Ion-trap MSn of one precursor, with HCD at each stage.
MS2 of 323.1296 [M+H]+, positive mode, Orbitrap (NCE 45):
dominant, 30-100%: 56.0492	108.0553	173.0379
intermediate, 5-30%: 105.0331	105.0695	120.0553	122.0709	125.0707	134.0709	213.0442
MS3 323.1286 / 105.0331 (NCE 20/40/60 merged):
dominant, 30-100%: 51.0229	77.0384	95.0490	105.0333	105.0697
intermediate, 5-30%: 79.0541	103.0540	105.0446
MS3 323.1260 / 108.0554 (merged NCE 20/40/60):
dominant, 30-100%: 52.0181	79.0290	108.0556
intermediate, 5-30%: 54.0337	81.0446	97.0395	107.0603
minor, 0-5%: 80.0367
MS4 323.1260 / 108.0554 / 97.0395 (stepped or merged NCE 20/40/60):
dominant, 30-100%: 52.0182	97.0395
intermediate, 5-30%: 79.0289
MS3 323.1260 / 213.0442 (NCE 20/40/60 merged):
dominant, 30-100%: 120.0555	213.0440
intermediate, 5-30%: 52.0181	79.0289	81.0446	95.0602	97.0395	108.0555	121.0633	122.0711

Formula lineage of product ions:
C13H19N6O2S+, minus C8H13N3O2S gives C5H6N3+
C13H19N6O2S+, minus C6H10N2 gives C7H9N4O2S+
1. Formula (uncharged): C13H18N6O2S
2. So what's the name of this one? 1,3,5-trimethyl-N-[1-(pyrazin-2-yl)azetidin-3-yl]-1H-pyrazole-4-sulfonamide
3. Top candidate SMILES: Cc1nn(C)c(C)c1S(=O)(=O)NC1CN(c2cnccn2)C1
